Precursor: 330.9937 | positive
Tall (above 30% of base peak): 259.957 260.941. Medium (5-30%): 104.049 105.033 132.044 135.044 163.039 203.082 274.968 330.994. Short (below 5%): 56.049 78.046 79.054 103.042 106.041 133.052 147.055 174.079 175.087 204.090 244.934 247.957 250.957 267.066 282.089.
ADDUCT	[M+H]+
FORMULA	C11H11IN2O2
FRAGMENTS	274.968 C8H8IN2O+; 203.082 C11H11N2O2+; 106.041 C7H6O+; 105.033 C7H5O+; 78.046 C6H6+
SMILES	CCc1nnc(-c2ccc(OC)c(I)c2)o1
NAME	2-ethyl-5-(3-iodo-4-methoxyphenyl)-1,3,4-oxadiazole
INSTRUMENT	Orbitrap ID-X
COLLISION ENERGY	NCE 45%
